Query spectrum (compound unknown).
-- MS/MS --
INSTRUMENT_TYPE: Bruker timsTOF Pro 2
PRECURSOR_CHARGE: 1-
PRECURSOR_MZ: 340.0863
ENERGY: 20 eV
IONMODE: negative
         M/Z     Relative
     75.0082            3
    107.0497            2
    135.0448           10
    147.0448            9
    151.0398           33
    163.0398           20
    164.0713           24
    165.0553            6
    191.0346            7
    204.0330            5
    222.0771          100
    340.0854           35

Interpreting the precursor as [M-H]- gives M = 340.0863 + 1.0073, i.e. 341.0936 Da.
Accurate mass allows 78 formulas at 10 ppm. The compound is C15H19NO6S (+0.8 ppm, 7 rings plus double bonds).
Main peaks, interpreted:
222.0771 C11H12NO4-, loss of C4H6O2S
164.0713 C9H10NO2-, loss of C6H8O4S
163.0398 C9H7O3-, loss of C6H11NO3S
151.0398 C8H7O3-, loss of C7H11NO3S
135.0448 C8H7O2-, loss of C7H11NO4S
Suggested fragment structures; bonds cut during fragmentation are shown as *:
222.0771 *N(C)C(=O)COC(=O)c1cccc(C)c1O
163.0398 *COC(=O)c1cccc(C)c1O
151.0398 *OC(=O)c1cccc(C)c1O
135.0448 *C(=O)c1cccc(C)c1O
Pretty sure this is [(1,1-dioxo-1lambda6-thiolan-3-yl)(methyl)carbamoyl]methyl 2-hydroxy-3-methylbenzoate, C15H19NO6S, SMILES Cc1cccc(C(=O)OCC(=O)N(C)C2CCS(=O)(=O)C2)c1O.
Configuration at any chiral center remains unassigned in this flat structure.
